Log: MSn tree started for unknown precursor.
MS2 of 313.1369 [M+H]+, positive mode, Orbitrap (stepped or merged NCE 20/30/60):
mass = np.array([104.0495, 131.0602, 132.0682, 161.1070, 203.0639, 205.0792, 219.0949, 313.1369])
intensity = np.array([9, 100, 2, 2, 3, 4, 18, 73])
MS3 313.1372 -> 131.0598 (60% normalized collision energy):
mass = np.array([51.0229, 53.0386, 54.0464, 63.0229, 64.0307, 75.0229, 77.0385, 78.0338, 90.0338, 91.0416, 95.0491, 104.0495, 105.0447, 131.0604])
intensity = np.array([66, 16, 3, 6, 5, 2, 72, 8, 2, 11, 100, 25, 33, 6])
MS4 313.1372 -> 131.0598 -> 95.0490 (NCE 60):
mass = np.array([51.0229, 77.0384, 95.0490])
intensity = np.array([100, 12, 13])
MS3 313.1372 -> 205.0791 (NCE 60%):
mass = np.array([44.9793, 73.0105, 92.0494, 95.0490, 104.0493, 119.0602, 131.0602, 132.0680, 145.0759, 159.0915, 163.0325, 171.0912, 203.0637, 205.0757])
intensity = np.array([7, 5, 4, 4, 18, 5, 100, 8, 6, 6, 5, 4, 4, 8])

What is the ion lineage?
C18H21N2OS+ -(C10H14OS)-> C8H7N2+
C18H21N2OS+ -(C7H8O)-> C11H13N2S+
Formula	C18H20N2OS
Smiles	Cc1cccc(OCCCSCc2nc3ccccc3[nH]2)c1
